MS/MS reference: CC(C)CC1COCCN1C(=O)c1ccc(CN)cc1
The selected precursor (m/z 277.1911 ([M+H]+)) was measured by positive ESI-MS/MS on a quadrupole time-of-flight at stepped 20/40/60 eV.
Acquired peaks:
```text
134.061 (100)
277.192 (42)
89.039 (27)
105.034 (15)
106.066 (10)
116.051 (6)
77.039 (6)
79.055 (4)
```
